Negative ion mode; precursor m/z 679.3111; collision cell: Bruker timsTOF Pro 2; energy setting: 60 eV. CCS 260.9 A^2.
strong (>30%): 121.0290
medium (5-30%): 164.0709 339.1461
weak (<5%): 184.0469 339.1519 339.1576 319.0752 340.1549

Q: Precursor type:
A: [2M-H]-
Q: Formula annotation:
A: C17H22F2N2O3
Q: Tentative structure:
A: O=C(NCC1CCCCC1(F)F)N1CCOc2cc(O)ccc2C1
